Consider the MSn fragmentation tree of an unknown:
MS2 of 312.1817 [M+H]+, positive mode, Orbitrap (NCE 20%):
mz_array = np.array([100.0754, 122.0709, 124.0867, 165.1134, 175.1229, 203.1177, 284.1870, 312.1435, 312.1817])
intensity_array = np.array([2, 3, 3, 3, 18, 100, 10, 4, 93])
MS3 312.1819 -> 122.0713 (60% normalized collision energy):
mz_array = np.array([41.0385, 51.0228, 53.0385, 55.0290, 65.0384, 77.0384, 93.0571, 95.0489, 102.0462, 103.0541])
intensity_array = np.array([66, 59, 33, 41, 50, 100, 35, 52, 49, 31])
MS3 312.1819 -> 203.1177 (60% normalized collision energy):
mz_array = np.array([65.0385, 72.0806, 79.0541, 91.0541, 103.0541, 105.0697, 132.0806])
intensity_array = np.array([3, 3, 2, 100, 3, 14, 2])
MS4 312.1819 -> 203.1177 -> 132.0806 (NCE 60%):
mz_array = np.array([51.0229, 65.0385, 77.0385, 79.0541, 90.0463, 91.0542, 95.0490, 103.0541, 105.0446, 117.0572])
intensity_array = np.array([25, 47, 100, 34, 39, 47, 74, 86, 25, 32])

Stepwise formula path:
C17H22N5O+ -(C11H14N2O)-> C6H8N3+
C17H22N5O+ -(C5H7N3)-> C12H15N2O+ -(C3H5NO)-> C9H10N+
Based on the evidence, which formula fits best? C17H21N5O. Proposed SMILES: O=C1CN(Cc2nnc3n2CCC3)CCN1Cc1ccccc1.
